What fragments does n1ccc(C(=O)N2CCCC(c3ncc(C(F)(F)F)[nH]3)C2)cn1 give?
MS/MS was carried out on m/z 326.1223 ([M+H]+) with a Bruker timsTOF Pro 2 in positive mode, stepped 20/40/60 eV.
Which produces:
326.123 100 C14H15F3N5O+
306.116 35 C14H14F2N5O+
218.091 9 C9H11F3N3+
203.079 4 C9H10F3N2+
198.084 7 C9H10F2N3+
183.073 11 C9H9F2N2+
181.077 25
163.048 14 C6H6F3N2+
161.071 8 C9H9N2O+
143.042 14 C6H5F2N2+
109.040 15 C5H5N2O+
81.045 8 C4H5N2+
